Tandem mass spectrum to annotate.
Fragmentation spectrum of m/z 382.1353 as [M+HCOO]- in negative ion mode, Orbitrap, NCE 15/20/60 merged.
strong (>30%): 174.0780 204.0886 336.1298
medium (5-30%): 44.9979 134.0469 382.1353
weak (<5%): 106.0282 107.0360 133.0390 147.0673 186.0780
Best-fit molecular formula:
C14H19N5O5
Which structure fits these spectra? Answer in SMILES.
OCC1OC(n2cnc3c(NC4CCOC4)ncnc32)C(O)C1O
Title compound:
Tecadenoson
